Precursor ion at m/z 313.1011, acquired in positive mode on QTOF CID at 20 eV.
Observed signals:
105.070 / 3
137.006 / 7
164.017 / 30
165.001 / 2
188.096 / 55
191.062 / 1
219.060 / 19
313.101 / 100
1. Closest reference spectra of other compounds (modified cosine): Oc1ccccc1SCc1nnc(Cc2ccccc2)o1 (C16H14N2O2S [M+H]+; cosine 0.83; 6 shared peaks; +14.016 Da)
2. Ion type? [M+H]+
3. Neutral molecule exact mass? 312.0932
4. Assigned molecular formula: C17H16N2O2S
5. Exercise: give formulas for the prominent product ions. 219.060 C11H11N2OS+; 188.096 C11H12N2O+; 137.006 C7H5OS+; 105.070 C8H9+
6. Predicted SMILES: Cc1ccccc1Cc1nnc(CSc2ccccc2O)o1
7. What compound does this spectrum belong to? 2-[({5-[(2-methylphenyl)methyl]-1,3,4-oxadiazol-2-yl}methyl)sulfanyl]phenol
